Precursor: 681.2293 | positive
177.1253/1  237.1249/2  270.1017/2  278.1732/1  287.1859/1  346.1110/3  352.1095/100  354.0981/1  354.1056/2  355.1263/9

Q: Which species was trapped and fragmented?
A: [2M+Na]+
Q: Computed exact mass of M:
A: 329.1198
Q: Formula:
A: C17H19N3O2S
Q: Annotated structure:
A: O=C(c1ccn(-c2ccccc2)n1)N1CCSC2COCCC21
Q: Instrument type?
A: Bruker timsTOF Pro 2
Q: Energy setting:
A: 60 eV
Q: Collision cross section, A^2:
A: 256.9
